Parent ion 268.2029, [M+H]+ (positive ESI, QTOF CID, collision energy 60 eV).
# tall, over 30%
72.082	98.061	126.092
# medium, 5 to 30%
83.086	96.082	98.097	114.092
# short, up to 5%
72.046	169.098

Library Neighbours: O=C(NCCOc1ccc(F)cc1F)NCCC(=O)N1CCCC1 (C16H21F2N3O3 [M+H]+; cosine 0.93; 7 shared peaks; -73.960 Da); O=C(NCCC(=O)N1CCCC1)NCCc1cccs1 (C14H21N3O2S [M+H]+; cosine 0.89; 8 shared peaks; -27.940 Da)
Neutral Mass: 267.1947
Formula: C14H25N3O2
Precursor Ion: C14H26N3O2+
Groups: amide; urea; pyrrolidine
Smiles: O=C(NCCC(=O)N1CCCC1)NC1CCCCC1
Name: 1-cyclohexyl-3-[3-oxo-3-(pyrrolidin-1-yl)propyl]urea
